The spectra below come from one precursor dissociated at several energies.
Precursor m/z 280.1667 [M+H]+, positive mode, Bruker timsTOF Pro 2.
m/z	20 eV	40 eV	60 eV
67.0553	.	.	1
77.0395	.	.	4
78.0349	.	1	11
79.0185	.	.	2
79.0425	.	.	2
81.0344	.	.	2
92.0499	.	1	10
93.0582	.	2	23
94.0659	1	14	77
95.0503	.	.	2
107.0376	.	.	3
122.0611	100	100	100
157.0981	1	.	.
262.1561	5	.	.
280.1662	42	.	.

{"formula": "C14H21N3O3", "smiles": "COc1ccc(CN2CCCC(O)(CC(N)=O)C2)cn1", "name": "2-{3-hydroxy-1-[(6-methoxypyridin-3-yl)methyl]piperidin-3-yl}acetamide"}
